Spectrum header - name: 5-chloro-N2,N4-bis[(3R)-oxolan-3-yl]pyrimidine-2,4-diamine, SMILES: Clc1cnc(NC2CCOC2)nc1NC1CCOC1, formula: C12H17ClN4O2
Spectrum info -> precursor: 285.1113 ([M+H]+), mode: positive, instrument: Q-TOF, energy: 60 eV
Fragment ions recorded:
strong (>30%): 128.0017 145.0281 169.0284
medium (5-30%): 100.9907 103.0064 115.0062 130.0170 144.0199 144.0330 157.0276 158.0359 168.0326 182.0358 183.0433 187.0382 197.0597 199.0514 215.0704
weak (<5%): 147.0677 154.0170
Ion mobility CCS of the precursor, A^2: 167.1
